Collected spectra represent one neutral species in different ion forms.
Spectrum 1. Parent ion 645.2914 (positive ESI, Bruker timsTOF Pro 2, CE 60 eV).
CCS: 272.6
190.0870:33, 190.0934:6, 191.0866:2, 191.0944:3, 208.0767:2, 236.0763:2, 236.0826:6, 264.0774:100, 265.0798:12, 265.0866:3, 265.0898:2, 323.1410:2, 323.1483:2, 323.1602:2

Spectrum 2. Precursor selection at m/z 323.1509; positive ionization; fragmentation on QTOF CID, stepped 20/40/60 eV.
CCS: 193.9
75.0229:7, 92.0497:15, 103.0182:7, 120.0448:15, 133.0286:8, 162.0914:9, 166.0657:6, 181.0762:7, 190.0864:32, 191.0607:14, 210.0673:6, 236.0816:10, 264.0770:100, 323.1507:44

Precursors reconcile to 322.1421 from 645.2914 as [2M+H]+; 322.1436 from 323.1509 as [M+H]+.
{"formula": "C18H18N4O2", "fragments": "from the [2M+H]+ precursor, 264.0774 C15H10N3O2+, 236.0826 C14H10N3O+, 190.0870 C11H12NO2+", "smiles": "c1cc(NC(=O)c2cccc(C(=O)NCCC)c2)c2[nH]ncc2c1"}
